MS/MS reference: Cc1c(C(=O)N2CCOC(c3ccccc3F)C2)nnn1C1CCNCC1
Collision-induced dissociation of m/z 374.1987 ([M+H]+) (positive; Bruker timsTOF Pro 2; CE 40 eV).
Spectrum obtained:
strong (>30%): 82.066 [C5H8N+] 84.081 [C5H10N+] 108.081 136.076 146.042 [C9H5FN+] 176.087 [C11H11FN+]
medium (5-30%): 164.051 [C9H7FNO+] 194.098 [C11H13FNO+]
CCS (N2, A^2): 196.3
